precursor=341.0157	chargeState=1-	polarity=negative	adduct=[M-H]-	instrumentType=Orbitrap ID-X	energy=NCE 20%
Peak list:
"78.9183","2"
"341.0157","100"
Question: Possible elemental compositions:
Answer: C17H11ClN2O2S (0.0 ppm), C9H6F4N4O6 (+1.8 ppm), C6H14Cl2F2N6O2S (-4.2 ppm), C15H10N4O2S2 (-4.5 ppm); 67 CHNOPSFCl formulas within 5 ppm
Question: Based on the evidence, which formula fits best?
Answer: C17H11ClN2O2S
Question: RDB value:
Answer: 13
